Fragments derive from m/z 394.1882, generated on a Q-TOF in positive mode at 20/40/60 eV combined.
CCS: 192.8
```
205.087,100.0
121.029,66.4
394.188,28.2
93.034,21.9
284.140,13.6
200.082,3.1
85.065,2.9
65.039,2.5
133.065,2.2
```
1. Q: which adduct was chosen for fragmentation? [M+H]+
2. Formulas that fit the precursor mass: C18H30ClF2N3S (-2.0 ppm), C21H23N5O3 (+2.1 ppm), C18H27ClF3N3O (+3.7 ppm), C14H28N5O6P (+8.1 ppm), C13H30F3N5OS2 (-8.8 ppm); 82 CHNOPSFCl formulas within 10 ppm
3. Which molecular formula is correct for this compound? C21H23N5O3
4. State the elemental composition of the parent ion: C21H24N5O3+
5. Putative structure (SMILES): Cc1ccc(-n2nc(C)cc2NC(=O)c2cccc(OCC3CCCO3)c2)nn1
6. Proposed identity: N-[3-methyl-1-(6-methylpyridazin-3-yl)-1H-pyrazol-5-yl]-3-[(oxolan-2-yl)methoxy]benzamide
